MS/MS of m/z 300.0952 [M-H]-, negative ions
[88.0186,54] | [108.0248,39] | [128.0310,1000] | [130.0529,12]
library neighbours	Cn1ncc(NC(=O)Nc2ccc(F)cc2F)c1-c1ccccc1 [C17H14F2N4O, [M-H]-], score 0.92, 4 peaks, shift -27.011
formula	C16H13F2N3O
smiles	Cn1cc(NC(=O)Nc2ccc(F)c(F)c2)c2ccccc21
instrument	Orbitrap ID-X
collision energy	NCE 60%
